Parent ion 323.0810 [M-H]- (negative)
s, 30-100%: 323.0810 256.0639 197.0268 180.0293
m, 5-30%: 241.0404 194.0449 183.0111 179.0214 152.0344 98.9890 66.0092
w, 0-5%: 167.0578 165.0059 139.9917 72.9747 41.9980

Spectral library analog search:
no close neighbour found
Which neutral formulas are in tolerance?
C8H17ClN8O2S (-0.3 ppm), C10H20ClF3N2O2S (-1.0 ppm), C13H16N4O4S (-2.9 ppm), C10H18Cl2N6O2 (+4.5 ppm); 37 CHNOPSFCl formulas within 5 ppm
Anyone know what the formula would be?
C13H16N4O4S
Which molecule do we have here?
2-(1H-1,2,3-triazol-5-ylsulfanyl)-N-(3,4,5-trimethoxyphenyl)acetamide
Enter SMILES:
O=C(CSc1cn[nH]n1)Nc1cc(OC)c(OC)c(OC)c1
MS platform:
Orbitrap ID-X
CE:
NCE 20/30/60 merged
